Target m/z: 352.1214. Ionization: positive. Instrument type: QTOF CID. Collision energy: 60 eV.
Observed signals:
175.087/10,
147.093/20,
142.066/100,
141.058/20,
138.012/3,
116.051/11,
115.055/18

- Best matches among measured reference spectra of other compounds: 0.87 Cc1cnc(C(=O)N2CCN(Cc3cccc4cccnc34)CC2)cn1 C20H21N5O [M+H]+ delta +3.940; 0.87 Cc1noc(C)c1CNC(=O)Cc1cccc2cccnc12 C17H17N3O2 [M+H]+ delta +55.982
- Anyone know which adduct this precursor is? [M+H]+
- Formula: C20H18ClN3O
- MS2 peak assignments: 175.087 C10H11N2O+; 142.066 C10H8N+; 141.058 C10H7N+; 116.051 C8H6N+
- Deduced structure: O=C1NCCN(Cc2cccc3cccnc23)C1c1ccccc1Cl
